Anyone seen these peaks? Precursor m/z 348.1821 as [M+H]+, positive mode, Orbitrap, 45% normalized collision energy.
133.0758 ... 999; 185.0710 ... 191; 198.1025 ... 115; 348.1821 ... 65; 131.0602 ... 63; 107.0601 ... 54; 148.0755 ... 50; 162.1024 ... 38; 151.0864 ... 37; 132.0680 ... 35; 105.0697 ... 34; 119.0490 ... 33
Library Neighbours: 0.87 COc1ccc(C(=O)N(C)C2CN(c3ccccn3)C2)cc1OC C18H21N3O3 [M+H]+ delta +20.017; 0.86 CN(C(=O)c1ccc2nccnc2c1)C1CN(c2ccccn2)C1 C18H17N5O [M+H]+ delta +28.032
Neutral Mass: 347.1746
Candidate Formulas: C20H21N5O (+0.6 ppm), C17H30FNOS2 (-1.3 ppm), C10H27FN5O5P (+4.1 ppm), C19H25NO5 (+4.5 ppm); 20 CHNOPSFCl formulas within 5 ppm
Formula: C20H21N5O
Smiles: CN(C(=O)c1ccc(Cn2ccnc2)cc1)C1CN(c2ccccn2)C1
